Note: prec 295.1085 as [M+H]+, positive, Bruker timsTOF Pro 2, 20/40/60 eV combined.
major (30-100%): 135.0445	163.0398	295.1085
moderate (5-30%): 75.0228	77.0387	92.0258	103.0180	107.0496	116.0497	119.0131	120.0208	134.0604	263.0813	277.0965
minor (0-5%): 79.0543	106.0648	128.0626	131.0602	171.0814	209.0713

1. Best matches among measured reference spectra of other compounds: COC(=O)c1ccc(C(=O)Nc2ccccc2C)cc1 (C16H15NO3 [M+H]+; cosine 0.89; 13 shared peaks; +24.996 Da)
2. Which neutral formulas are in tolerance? C10H20ClN4O2P (-0.1 ppm), C8H16FN6O3P (+2.3 ppm), C17H14N2O3 (+2.7 ppm), C13H20ClFO4 (-7.5 ppm); 39 CHNOPSFCl formulas within 10 ppm
3. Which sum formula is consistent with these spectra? C17H14N2O3
4. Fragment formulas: 163.0398 C9H7O3+, 135.0445 C8H7O2+, 134.0604 C8H8NO+, 120.0208 C7H4O2+, 119.0131 C7H3O2+, 103.0180 C7H3O+, 77.0387 C6H5+, 75.0228 C6H3+
5. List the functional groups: ester; amide; methoxy; benzene ring; indole
6. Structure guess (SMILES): c1c(C(=O)Nc2cccc3[nH]ccc23)cccc1C(=O)OC
